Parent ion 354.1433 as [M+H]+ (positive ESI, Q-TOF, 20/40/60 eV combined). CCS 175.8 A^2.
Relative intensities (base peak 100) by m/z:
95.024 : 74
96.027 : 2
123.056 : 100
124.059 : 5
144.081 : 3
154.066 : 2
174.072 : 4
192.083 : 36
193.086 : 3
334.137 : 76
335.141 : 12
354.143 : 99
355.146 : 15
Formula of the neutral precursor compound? C17H18F3N3O2
Structure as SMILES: CCn1cc(C(=O)N2CC(O)CC2c2ccccc2C(F)(F)F)cn1
